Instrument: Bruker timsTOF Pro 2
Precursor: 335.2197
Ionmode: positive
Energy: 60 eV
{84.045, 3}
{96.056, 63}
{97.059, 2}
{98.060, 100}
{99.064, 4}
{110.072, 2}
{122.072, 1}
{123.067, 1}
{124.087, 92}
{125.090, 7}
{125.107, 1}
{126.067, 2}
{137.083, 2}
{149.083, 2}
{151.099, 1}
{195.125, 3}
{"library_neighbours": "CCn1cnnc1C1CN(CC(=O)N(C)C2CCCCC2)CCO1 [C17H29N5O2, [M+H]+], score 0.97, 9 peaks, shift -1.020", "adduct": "[M+H]+", "candidate_formulas": "C16H26N6O2 (+2.1 ppm), C18H32F2OS (-5.3 ppm), C11H26F4N6O (+6.0 ppm); 23 CHNOPSFCl formulas within 10 ppm", "formula": "C16H26N6O2", "fragments": "124.087 C6H10N3+, 98.060 C5H8NO+, 96.056 C4H6N3+", "groups": "amide, tertiary amine, nitrile, morpholine", "smiles": "CCN(CC(C)C#N)C(=O)CN1CCOC(c2nncn2CC)C1", "name": "N-(2-cyano-2-methylethyl)-N-ethyl-2-[2-(4-ethyl-4H-1,2,4-triazol-3-yl)morpholin-4-yl]acetamide"}
